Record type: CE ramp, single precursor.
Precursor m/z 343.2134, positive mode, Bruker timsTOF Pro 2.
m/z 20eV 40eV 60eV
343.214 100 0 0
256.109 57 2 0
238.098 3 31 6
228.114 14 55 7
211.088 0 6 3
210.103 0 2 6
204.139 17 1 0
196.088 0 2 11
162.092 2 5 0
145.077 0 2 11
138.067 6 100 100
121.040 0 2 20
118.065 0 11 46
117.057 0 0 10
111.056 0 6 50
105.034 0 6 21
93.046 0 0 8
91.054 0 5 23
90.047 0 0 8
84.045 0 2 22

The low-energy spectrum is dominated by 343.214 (C19H27N4O2+), the high-energy spectrum by 138.067 (C6H8N3O+).
Adduct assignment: [M+H]+
State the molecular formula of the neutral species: C19H26N4O2
Putative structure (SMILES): CCN(Cc1ccc(C(=O)NCc2nc(C)cc(=O)[nH]2)cc1)C(C)C
